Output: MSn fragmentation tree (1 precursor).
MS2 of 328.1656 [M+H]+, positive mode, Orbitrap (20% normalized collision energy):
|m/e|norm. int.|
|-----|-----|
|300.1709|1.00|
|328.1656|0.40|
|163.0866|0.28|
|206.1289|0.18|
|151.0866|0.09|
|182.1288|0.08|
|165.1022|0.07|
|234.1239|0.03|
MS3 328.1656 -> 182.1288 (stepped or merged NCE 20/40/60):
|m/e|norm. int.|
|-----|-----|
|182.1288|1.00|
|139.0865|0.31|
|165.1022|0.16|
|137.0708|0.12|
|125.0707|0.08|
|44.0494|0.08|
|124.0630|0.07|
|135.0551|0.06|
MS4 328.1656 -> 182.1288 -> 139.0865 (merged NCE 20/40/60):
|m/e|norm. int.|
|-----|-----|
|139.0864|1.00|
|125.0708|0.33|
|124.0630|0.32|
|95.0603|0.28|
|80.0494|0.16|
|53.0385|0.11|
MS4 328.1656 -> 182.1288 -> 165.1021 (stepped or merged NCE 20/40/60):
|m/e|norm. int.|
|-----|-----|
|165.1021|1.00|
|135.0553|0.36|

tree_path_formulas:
C18H22N3O3+ -(C9H6O2)-> C9H16N3O+ -(C2H5N)-> C7H11N2O+
C18H22N3O3+ -(C9H6O2)-> C9H16N3O+ -(H3N)-> C9H13N2O+
- Empirical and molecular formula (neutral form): C18H21N3O3
- Structure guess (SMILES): COc1cc(N2CCN(CCOc3ccccc3)CC2=O)ccn1
